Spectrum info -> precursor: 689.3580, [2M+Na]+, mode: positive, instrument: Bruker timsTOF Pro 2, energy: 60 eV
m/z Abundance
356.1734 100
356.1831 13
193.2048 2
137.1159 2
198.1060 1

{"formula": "C18H24FN3O2"}
